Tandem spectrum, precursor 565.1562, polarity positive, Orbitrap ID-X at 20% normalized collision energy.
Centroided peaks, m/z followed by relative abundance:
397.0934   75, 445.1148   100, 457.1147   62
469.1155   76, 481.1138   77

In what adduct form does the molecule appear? [M+H]+. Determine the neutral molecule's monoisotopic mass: 564.1479. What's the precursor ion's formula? C26H29O14+. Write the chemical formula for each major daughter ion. 481.1138 C25H21O10+, 469.1155 C24H21O10+, 457.1147 C23H21O10+, 445.1148 C22H21O10+, 397.0934 C21H17O8+. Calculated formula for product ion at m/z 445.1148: C22H21O10+. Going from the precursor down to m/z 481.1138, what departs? CH8O4. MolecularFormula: C26H28O14. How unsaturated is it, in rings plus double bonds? 13. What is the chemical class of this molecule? Flavonoids / Flavonoid glycosides. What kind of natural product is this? Shikimates and Phenylpropanoids > Flavonoids. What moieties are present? phenol; alcohol; benzene ring. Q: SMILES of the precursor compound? O=c1cc(-c2ccc(O)cc2)oc2c(C3OCC(O)C(O)C3O)c(O)c(C3OC(CO)C(O)C(O)C3O)c(O)c12. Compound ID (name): Schaftoside.
